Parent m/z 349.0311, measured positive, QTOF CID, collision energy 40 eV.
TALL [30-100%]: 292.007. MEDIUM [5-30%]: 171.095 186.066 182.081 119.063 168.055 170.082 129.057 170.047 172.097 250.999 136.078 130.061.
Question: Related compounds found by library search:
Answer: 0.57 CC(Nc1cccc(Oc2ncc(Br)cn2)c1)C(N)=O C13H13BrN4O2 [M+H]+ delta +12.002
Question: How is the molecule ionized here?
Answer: [M+H]+
Question: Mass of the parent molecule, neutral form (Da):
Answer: 348.0222
Question: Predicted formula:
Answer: C14H13BrN4O2
Question: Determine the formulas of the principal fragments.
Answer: 136.078 C8H10NO+; 119.063 C7H7N2+
Question: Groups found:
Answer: lactam; aniline nitrogen; benzene ring; pyrimidine; aryl bromide
Question: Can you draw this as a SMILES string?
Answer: O=C1NCCC1Nc1cccc(Oc2ncc(Br)cn2)c1
